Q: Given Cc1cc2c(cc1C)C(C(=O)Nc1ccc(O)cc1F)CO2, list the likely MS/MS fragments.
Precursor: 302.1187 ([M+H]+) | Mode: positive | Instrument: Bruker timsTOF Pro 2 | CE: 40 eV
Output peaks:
  91.055(11)
  103.055(2)
  105.070(3) [C8H9+]
  115.055(2)
  117.070(4) [C9H9+]
  119.086(100)
  126.036(13) [C6H5FNO+]
  128.051(2) [C6H7FNO+]
  129.070(2)
  131.086(2) [C10H11+]
  138.036(5) [C7H5FNO+]
  140.052(9) [C7H7FNO+]
  147.081(59)
  156.046(3) [C7H7FNO2+]
CCS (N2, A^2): 171.4
